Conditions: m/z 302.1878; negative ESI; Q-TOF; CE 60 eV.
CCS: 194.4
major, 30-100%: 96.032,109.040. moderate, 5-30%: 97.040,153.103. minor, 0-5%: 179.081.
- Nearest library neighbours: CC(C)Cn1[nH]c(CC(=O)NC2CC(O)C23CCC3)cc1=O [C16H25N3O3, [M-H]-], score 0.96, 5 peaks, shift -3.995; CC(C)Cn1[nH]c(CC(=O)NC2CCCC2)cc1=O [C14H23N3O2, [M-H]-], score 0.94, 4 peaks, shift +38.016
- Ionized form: [M-H]-
- State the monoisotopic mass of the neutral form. 303.1947
- Anyone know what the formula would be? C17H25N3O2
- Present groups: amide; pyrazole
- Putative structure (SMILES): C12CCC(C1)C1C(NC(=O)Cc3cc(=O)n(CC(C)C)[nH]3)C21
